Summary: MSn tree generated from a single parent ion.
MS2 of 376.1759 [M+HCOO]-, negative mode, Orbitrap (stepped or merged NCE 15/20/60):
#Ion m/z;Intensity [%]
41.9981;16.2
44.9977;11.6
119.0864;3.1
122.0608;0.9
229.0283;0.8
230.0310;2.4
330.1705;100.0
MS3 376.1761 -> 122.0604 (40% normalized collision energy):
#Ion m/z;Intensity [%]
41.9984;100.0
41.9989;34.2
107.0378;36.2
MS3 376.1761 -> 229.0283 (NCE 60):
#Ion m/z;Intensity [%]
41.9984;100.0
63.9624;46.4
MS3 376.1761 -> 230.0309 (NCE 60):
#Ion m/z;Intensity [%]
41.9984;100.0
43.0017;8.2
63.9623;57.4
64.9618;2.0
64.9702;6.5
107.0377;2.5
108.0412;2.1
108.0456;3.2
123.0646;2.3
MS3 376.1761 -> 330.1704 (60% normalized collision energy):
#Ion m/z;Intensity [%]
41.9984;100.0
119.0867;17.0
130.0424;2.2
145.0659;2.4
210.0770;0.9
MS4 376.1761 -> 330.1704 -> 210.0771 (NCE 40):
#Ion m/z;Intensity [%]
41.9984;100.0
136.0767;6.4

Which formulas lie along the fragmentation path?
C20H26NO6- -(C13H18O5)-> C7H8NO-
C20H26NO6- -(CH2O2)-> C19H24NO4- -(C9H12)-> C10H12NO4-
1. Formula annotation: C19H25NO4
2. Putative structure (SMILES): O1CCC(NC(=O)Cc2ccccc2CC)CC12CC(C(=O)O)C2
